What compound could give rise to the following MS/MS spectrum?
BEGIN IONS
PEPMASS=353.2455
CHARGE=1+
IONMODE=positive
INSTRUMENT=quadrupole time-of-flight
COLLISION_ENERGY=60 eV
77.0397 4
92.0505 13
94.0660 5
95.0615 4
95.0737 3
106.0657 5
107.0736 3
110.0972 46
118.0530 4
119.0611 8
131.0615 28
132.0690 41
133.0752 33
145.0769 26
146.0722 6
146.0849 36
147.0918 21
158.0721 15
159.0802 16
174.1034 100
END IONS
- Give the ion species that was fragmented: [M+H]+
- MONOISOTOPIC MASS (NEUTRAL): 352.2375
- Annotated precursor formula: C20H29N6+
- Anyone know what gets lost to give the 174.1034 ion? C10H17N3
- What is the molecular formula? C20H28N6
- How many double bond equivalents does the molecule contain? 10
- Functional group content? tertiary amine; aniline nitrogen; benzene ring; piperidine; imidazole; pyrazole
- SMILES: CN(CC1CCCN(C)C1c1ccnn1C)c1nc2ccccc2n1C
